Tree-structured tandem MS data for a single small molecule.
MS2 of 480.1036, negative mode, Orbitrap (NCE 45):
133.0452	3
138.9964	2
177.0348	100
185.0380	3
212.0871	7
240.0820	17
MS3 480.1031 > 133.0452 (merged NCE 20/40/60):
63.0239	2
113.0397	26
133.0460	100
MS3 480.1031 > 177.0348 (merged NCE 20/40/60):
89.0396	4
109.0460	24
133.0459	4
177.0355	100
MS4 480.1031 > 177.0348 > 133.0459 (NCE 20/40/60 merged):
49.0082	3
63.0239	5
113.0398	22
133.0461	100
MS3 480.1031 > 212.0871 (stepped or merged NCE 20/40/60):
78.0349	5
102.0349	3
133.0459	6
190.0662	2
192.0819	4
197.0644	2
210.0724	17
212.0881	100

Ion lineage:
C24H19FN3O5S- -(C15H13N3O5S)-> C9H6F-
Adduct	[M-H]-
Formula	C24H20FN3O5S
Smiles	N1(c2nc(C)c(C(=O)OCC)s2)C(=O)C(=O)C(=C(O)c2ccc(C)c(F)c2)C1c1cccnc1
